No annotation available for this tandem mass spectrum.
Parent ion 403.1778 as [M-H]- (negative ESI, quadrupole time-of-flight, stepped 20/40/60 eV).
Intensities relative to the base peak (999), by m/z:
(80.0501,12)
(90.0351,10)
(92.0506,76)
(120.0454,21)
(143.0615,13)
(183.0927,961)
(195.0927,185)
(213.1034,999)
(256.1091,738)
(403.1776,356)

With [M-H]- as the ion type, we get M = 403.1778 + 1.0073 = 404.1851.
At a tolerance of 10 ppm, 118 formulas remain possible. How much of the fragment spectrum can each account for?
C23H24N4O3 +0.6 ppm, 100%
C16H24N10OS -1.1 ppm, 100%
C11H24F4N10S +2.1 ppm, 100%
C20H25FN4O4 -2.2 ppm, 100%
Rather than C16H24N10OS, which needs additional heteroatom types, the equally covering C23H24N4O3 is selected (+0.6 ppm, RDBE 14).
Fragment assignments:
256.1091 C14H14N3O2-, loss of C9H9NO
213.1034 C13H13N2O-, loss of C10H10N2O2
195.0927 C13H11N2-, loss of C10H12N2O3
183.0927 C12H11N2-, loss of C11H12N2O3
92.0506 C6H6N-, loss of C17H17N3O3
Fragmentation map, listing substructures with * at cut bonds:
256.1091 *NC(=O)C1CCOC1c1cnn(-c2ccccc2)c1
213.1034 *C1CCOC1c1cnn(-c2ccccc2)c1
92.0506 *Nc1ccc(*)cc1
Our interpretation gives (2S,3S)-N-[(4-acetamidophenyl)methyl]-2-(1-phenyl-1H-pyrazol-4-yl)oxolane-3-carboxamide (C23H24N4O3): CC(=O)Nc1ccc(CNC(=O)C2CCOC2c2cnn(-c3ccccc3)c2)cc1
